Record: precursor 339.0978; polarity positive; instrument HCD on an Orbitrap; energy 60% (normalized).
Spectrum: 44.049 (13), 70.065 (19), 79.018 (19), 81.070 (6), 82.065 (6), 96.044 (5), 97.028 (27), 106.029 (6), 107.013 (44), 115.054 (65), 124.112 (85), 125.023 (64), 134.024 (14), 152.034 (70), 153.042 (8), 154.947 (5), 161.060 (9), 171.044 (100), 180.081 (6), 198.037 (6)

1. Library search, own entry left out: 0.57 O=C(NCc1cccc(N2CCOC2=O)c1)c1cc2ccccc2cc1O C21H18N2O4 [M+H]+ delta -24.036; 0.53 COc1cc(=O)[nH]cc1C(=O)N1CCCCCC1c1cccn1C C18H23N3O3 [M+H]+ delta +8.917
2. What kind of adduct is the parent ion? [M+H]+
3. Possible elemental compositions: C18H14N2O5 (+0.7 ppm), C12H19ClF4O4 (-0.8 ppm), C13H17F3N2O3S (-2.0 ppm), C17H19ClO5 (-4.7 ppm); 45 CHNOPSFCl formulas within 5 ppm
4. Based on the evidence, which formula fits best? C18H14N2O5
5. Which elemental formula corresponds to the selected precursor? C18H15N2O5+
6. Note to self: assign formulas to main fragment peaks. 171.044 C11H7O2+; 152.034 C7H6NO3+; 134.024 C7H4NO2+; 125.023 C6H5O3+; 115.054 C9H7+; 107.013 C6H3O2+; 97.028 C5H5O2+; 79.018 C5H3O+
